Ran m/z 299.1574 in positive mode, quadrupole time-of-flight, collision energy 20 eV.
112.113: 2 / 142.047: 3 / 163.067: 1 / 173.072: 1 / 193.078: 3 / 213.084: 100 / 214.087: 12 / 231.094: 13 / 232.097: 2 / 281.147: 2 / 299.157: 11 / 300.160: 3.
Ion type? [M+H]+
Candidate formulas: C18H22N2S (-0.8 ppm), C12H21F3N2O3 (-1.0 ppm), C15H20F2N2O2 (+2.8 ppm); 25 CHNOPSFCl formulas within 10 ppm
Molecular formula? C15H20F2N2O2
Structure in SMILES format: CCC1(C)COCCN1C(=O)C(F)(F)c1ncccc1C
